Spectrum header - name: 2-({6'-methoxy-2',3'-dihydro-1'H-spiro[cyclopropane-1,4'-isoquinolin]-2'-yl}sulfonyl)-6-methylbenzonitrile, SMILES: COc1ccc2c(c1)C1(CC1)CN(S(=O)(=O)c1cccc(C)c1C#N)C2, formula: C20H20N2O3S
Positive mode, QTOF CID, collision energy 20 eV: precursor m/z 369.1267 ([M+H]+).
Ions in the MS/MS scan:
	369.127/5%
	209.038/11%
	188.107/7%
	180.012/2%
	173.096/100%
	161.096/4%
	161.083/2%
	158.073/9%
